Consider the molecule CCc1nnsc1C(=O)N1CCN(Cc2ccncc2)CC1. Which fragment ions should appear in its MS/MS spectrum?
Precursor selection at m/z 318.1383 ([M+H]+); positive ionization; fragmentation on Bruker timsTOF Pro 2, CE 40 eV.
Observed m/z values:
>30%: [80.050 [C5H6N+] / 84.975 / 113.006]
5-30%: [92.050 [C6H6N+] / 93.057 [C6H7N+] / 94.066 [C6H8N+] / 97.077 [C5H9N2+] / 106.066 [C7H8N+] / 109.077 [C6H9N2+] / 121.077 [C7H9N2+] / 147.092 [C9H11N2+] / 176.119 [C10H14N3+]]
CCS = 188.9
